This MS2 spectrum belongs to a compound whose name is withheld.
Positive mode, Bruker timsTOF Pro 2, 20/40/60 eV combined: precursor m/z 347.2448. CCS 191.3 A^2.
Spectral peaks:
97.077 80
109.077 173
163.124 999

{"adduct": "[M+H]+", "fragments": "163.124 C10H15N2+, 109.077 C6H9N2+, 97.077 C5H9N2+", "formula": "C19H30N4O2", "groups": "amide, tertiary amine, piperazine, pyrazole", "smiles": "Cn1cc(CN2CCN(C(=O)C3CCCO3)CC2)c(C2CCCC2)n1"}
